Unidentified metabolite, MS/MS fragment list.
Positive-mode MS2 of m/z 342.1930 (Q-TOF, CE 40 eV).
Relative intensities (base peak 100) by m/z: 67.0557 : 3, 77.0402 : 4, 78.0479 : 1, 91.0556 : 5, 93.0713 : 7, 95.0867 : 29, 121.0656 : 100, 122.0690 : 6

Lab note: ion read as [M+H]+, so M = 342.1930 - 1.0073 = 341.1857 Da.
Considering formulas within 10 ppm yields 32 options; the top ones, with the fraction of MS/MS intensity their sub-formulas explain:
C18H23N5O2 +1.6 ppm, 100%
C15H24FN5O3 -1.7 ppm, 100%
C16H28N3O3P -3.2 ppm, 100%
C12H25F2N5O4 -5.1 ppm, 100%
C15H27N5O2S -8.3 ppm, 100%
Tied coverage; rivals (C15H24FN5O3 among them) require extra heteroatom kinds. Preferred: C18H23N5O2, +1.6 ppm, RDBE 10.
Product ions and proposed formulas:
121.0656 C8H9O+, loss of C10H15N5O; methoxybenzyl
95.0867 C7H11+, loss of C11H13N5O2
93.0713 C7H9+, loss of C11H15N5O2
91.0556 C7H7+, loss of C11H17N5O2; benzyl/tropylium
77.0402 C6H5+, loss of C12H19N5O2; phenyl
Fragment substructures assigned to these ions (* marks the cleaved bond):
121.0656 *Cc1ccc(OC)cc1
95.0867 *C(C1CC1)C1CC1
93.0713 *C(C1CC1)C1CC1
91.0556 *Cc1ccc(*)cc1
These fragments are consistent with 3-(dicyclopropylmethyl)-1-{1-[(4-methoxyphenyl)methyl]-1H-1,2,4-triazol-3-yl}urea, C18H23N5O2 (COc1ccc(Cn2cnc(NC(=O)NC(C3CC3)C3CC3)n2)cc1).
